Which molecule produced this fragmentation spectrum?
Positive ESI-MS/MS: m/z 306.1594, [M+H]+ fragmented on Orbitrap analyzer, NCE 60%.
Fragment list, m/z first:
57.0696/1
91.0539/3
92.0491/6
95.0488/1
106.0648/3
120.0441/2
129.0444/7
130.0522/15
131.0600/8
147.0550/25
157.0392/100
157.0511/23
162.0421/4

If [M+H]+ is correct, the neutral compound is 306.1594 - 1.0073 = 305.1521 Da.
We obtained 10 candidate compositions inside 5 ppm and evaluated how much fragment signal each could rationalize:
C11H23N5O3S -0.1 ppm, 19%
C9H17F2N9O -0.9 ppm, 27%
C19H19N3O -2.3 ppm, 86%
C12H16FN9 +2.8 ppm, 21%
C11H21ClFN7 -3.2 ppm, 64%
Final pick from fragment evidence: C19H19N3O, at -2.3 ppm, RDBE 12.
So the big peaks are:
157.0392 C9H5N2O+, loss of C10H15N
131.0600 C8H7N2+, loss of C11H13NO
130.0522 C8H6N2+, loss of C11H14NO
129.0444 C8H5N2+, loss of C11H15NO
106.0648 C7H8N+, loss of C12H12N2O
92.0491 C6H6N+, loss of C13H14N2O
For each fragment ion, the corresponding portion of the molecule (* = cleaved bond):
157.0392 *C(=O)c1ccc2nccnc2c1
131.0600 *c1ccc2nccnc2c1
130.0522 *c1ccc2nccnc2c1
129.0444 *c1ccc2nccnc2c1
Structure: c1cc2nccnc2cc1C(=O)Nc1ccc(CCCC)cc1 (C19H19N3O).
Other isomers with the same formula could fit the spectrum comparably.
